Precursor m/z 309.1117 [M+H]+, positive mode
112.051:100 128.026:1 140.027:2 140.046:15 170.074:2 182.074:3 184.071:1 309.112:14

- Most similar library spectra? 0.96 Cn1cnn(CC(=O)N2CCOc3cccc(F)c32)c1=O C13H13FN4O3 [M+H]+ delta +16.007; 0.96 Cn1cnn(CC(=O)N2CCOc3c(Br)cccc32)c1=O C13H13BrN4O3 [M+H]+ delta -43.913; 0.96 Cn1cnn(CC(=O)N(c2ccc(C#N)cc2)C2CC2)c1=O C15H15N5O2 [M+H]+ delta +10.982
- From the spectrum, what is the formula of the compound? C14H17ClN4O2
- Connectivity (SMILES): CCCN(C(=O)Cn1ncn(C)c1=O)c1ccc(Cl)cc1
- MS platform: Bruker timsTOF Pro 2
- Energy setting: 20/40/60 eV combined
- Collision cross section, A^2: 170.4
